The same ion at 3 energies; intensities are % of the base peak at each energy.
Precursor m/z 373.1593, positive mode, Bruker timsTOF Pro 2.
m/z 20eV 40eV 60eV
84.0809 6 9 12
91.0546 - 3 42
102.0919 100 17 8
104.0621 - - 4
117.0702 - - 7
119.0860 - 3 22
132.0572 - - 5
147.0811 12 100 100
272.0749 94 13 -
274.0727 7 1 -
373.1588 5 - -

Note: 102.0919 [C5H12NO+] is the top peak at low CE, replaced by 147.0811 [C10H11O+] once the energy is high.
Q: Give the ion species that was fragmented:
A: [M+H]+
Q: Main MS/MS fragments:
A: 272.0749 C15H14NO2S+, 147.0811 C10H11O+, 119.0860 C9H11+, 102.0919 C5H12NO+, 91.0546 C7H7+, 84.0809 C5H10N+
Q: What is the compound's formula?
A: C20H24N2O3S
Q: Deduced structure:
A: CC(C)c1ccc(C(=O)Nc2sccc2C(=O)N2CCC(O)CC2)cc1
Q: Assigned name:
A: N-[3-(4-hydroxypiperidine-1-carbonyl)thiophen-2-yl]-4-(propan-2-yl)benzamide
